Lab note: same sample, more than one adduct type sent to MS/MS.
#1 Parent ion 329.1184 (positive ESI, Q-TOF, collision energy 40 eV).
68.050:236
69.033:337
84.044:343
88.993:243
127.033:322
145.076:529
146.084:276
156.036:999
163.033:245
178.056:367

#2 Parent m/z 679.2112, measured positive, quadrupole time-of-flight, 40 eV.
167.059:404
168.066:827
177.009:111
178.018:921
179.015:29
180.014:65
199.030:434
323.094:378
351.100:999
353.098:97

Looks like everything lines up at 328.1111 from 329.1184 as [M+H]+, 328.1110 from 679.2112 as [2M+Na]+ neutral.
1. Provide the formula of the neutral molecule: C15H16N6OS
2. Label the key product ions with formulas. from the [2M+Na]+ precursor, 351.100 C15H16N6NaOS+, 177.009 C6H6N2NaOS+
3. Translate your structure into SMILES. c1(-n2nnnc2SCc2nnc(C3CC3)o2)cc(C)ccc1C
